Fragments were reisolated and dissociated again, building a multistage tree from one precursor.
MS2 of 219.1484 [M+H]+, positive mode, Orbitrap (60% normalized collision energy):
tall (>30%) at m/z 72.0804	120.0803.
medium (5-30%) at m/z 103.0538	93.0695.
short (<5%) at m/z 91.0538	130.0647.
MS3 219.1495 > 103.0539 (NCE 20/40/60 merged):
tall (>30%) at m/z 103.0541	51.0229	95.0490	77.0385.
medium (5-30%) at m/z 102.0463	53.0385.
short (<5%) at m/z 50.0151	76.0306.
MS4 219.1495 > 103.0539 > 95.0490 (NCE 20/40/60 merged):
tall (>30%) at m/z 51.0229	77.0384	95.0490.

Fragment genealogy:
C13H19N2O+ -(C5H12N2O)-> C8H7+
FORMULA	C13H18N2O
SMILES	CN1C(=O)C(Cc2ccccc2)NC1(C)C
